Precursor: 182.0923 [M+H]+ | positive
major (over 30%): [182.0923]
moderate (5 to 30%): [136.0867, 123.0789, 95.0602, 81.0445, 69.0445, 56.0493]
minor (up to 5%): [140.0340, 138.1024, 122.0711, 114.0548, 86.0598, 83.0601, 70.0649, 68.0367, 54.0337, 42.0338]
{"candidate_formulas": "C8H11N3O2 (-0.6 ppm)", "formula": "C8H11N3O2", "groups": "carboxylic acid; tertiary amine; imidazole", "smiles": "O=C(O)CN1CCn2ccnc2C1", "instrument": "Orbitrap ID-X, MSn scans merged into one pseudo-MS2", "collision_energy": "merged NCE 20/40/45/60"}
